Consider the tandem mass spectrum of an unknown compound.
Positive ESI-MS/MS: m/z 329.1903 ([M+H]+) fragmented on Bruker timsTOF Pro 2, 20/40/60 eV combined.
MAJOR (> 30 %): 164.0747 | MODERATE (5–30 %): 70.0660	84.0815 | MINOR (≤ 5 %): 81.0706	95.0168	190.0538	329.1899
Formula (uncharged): C16H28N2O3S
Suggested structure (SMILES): CS(=O)(=O)CC1CCCN1C(=O)NC1CCCC(C2CC2)C1
